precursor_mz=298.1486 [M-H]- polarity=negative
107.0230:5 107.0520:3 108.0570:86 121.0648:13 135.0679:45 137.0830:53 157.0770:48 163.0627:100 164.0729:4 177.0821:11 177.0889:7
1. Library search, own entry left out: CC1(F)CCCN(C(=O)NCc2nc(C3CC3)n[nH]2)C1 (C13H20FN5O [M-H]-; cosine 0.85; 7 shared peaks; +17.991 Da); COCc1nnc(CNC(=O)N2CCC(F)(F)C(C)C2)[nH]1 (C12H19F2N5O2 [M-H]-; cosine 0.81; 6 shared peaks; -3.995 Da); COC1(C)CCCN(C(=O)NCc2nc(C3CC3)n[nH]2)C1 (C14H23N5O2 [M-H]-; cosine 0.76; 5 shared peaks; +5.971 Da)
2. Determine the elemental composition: C13H19F2N5O
3. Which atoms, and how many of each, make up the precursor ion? C13H18F2N5O-
4. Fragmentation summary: 163.0627 C7H7N4O-, 137.0830 C6H9N4-, 108.0570 C5H6N3-
5. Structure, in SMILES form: CC1CN(C(=O)NCc2nc(C3CC3)n[nH]2)CCC1(F)F
6. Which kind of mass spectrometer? Bruker timsTOF Pro 2
7. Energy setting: 40 eV
8. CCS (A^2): 173.2
